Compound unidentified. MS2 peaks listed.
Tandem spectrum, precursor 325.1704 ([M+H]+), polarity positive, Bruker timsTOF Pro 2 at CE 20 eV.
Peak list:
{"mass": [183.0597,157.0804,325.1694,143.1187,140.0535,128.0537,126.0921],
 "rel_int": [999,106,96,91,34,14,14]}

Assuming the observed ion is [M+H]+, M is 325.1704 - 1.0073 = 324.1631 Da.
Candidate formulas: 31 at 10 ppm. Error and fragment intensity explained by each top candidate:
C15H24N4O2S +3.5 ppm, 100%
C14H26ClFN2O3 +4.7 ppm, 88%
C13H26FN2O4P +5.2 ppm, 88%
C10H25ClN8S +6.1 ppm, 92%
Unlike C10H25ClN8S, C15H24N4O2S can explain m/z 143.1187, namely as C7H15N2O+.
Consensus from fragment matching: C15H24N4O2S (+3.5 ppm error, RDBE 6).
Annotated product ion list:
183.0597 C8H11N2OS+, loss of C7H14N2O
157.0804 C7H13N2S+, loss of C8H12N2O2
143.1187 C7H15N2O+, loss of C8H10N2OS
140.0535 C7H10NS+, loss of C8H15N3O2
Putative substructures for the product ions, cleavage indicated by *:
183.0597 *C(=O)NCC(C)c1nc(C)cs1
157.0804 *NCC(C)c1nc(C)cs1
143.1187 *NC1CCN(C(C)=O)CC1
140.0535 *CC(C)c1nc(C)cs1
Conclusion: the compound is CC(=O)N1CCC(NC(=O)NCC(C)c2nc(C)cs2)CC1, formula C15H24N4O2S.
